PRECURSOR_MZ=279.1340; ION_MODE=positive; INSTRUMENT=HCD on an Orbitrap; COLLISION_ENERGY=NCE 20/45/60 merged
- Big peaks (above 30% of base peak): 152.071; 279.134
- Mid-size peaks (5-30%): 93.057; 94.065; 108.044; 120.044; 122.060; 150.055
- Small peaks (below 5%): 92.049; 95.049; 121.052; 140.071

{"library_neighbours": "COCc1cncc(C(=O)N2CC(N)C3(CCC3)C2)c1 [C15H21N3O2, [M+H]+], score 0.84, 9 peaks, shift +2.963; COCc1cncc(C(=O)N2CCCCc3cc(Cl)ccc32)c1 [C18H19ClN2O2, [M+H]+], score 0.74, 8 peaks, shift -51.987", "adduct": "[M+H]+", "formula": "C14H18N2O4", "precursor_ion": "C14H19N2O4+", "groups": "carboxylic acid; amide; methoxy; pyridine; piperidine", "smiles": "COCc1cncc(C(=O)N2CCCC(C(=O)O)C2)c1"}
